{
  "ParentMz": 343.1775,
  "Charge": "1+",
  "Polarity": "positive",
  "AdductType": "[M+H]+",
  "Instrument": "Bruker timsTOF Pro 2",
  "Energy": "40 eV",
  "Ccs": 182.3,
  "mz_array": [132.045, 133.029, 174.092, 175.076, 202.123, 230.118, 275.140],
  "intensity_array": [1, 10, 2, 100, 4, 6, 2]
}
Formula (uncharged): C18H22N4O3
Connectivity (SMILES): CC(Cn1cccn1)(NC(=O)c1cccc2c1OCC2(C)C)C(N)=O
